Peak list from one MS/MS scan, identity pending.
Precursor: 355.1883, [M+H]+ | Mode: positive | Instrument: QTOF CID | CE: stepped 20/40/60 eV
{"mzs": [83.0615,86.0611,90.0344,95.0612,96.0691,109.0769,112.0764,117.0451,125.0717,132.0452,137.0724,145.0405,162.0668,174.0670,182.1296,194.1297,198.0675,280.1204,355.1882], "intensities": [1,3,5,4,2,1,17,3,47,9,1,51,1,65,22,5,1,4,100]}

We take [M+H]+, so the intact neutral weighs 355.1883 - 1.0073 = 354.1810 Da.
Filtering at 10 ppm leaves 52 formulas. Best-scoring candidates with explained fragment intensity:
C15H23FN6O3 -1.5 ppm, 100%
C18H22N6O2 +1.7 ppm, 100%
C16H27N4O3P -3.0 ppm, 100%
Rather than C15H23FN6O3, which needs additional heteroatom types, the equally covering C18H22N6O2 is selected (+1.7 ppm, RDBE 11).
Can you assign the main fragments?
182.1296 C9H16N3O+, loss of C9H7N3O
174.0670 C9H8N3O+, loss of C9H15N3O
145.0405 C8H5N2O+, loss of C10H18N4O
125.0717 C6H9N2O+, loss of C12H14N4O
112.0764 C6H10NO+, loss of C12H13N5O
Observed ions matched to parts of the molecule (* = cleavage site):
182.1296 *C1OCCN(C)C1c1ccnn1C
174.0670 *CNc1nc2ccccc2c(=O)[nH]1
145.0405 *c1nc2ccccc2c(=O)[nH]1
125.0717 *NCC1OCCN(C)C1*
The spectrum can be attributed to 2-({[(2S,3S)-4-methyl-3-(1-methyl-1H-pyrazol-5-yl)morpholin-2-yl]methyl}amino)-3,4-dihydroquinazolin-4-one, C18H22N6O2, CN1CCOC(CNc2nc3ccccc3c(=O)[nH]2)C1c1ccnn1C.
